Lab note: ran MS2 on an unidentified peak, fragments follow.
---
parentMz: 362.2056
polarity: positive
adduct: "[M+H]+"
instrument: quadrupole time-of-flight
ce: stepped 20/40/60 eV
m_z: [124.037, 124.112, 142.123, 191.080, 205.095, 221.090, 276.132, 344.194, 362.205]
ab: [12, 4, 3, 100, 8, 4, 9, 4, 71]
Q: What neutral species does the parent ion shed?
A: H2O (water) to 344.194
Q: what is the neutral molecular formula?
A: C17H26F3N3O2
Q: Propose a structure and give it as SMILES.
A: O1CCN(CCC2(O)CCC2)C(c2c(C)nn(CC(F)(F)F)c2C)C1
